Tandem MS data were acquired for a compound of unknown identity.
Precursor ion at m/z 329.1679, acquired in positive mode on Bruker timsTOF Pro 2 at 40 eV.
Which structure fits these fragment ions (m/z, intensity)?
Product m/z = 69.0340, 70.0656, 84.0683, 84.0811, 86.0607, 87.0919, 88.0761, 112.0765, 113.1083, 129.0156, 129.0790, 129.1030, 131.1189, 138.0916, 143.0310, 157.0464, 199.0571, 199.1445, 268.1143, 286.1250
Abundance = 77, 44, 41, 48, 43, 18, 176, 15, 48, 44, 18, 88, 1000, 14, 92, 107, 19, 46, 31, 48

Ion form [M+H]+; neutral M computed as 329.1679 - 1.0073 = 328.1606.
Elemental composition C16H22F2N2O3 (+2.4 ppm, RDBE 6), picked from 42 formulas within 10 ppm.
How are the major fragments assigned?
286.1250 C14H18F2NO3+, loss of C2H5N
157.0464 C8H7F2O+, loss of C8H16N2O2
143.0310 C7H5F2O+, loss of C9H18N2O2
131.1189 C6H15N2O+, loss of C10H8F2O2
129.1030 C6H13N2O+, loss of C10H10F2O2
88.0761 C4H10NO+, loss of C12H13F2NO2
69.0340 C4H5O+, loss of C12H18F2N2O2
Record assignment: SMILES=c1(F)ccc(OCCCC(=O)N2CCN(CCO)CC2)c(F)c1; formula=C16H22F2N2O3
